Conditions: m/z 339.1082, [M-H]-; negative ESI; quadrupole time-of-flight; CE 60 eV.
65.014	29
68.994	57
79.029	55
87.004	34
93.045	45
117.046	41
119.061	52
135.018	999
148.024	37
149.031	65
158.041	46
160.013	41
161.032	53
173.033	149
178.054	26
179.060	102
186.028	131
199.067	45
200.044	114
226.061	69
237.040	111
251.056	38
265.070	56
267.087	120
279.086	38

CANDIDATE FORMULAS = C15H15F3N4O2 (+2.3 ppm), C12H17ClN8O2 (-2.4 ppm), C10H16N10O2S (-7.0 ppm), C14H17FN4O5 (-8.3 ppm); 76 CHNOPSFCl formulas within 10 ppm
FORMULA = C15H15F3N4O2
SMILES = CC(C)c1nc(C=Cc2cc(C(F)(F)F)nn2C)ncc1C(=O)O
